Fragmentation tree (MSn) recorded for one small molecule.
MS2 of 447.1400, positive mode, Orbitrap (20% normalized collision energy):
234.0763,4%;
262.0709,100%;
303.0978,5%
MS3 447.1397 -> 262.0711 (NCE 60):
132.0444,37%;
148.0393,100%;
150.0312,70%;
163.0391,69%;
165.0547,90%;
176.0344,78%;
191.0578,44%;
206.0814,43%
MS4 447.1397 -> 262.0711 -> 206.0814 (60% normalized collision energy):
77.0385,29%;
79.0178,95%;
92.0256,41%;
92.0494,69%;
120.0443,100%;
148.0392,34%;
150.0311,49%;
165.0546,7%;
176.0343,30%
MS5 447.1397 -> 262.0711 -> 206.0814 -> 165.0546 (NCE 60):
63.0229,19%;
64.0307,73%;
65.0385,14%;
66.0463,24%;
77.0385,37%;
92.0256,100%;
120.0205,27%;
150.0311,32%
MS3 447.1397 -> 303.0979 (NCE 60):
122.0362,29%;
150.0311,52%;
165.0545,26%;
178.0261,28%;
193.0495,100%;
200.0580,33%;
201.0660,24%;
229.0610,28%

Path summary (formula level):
C21H23N2O9+ -(C8H11NO4)-> C13H12NO5+ -(C2O2)-> C11H12NO3+ -(C2H3N)-> C9H9O3+
C21H23N2O9+ -(C6H8O4)-> C15H15N2O5+
- Which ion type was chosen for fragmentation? [M+H]+
- State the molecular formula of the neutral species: C21H22N2O9
- Into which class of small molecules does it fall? Phenylpropanoids and polyketides / Coumarins and derivatives
- Predicted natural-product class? Shikimates and Phenylpropanoids > Coumarins > Simple coumarins
- SMILES: COc1ccc2cc(N(C)C(=O)C3=NOC4C(O)C=CC(O)C4(O)C3)c(=O)oc2c1OC
- Compound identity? trichodermamide C
